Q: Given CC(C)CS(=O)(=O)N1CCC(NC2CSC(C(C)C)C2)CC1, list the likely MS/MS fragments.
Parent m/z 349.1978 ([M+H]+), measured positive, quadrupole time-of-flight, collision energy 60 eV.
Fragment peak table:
strong (>30%): 87.0270 95.0861
medium (5-30%): 67.0549 84.0812 93.0706 129.0735
weak (<5%): 73.0115 77.0392 80.0621 91.0546 99.0273 101.0419
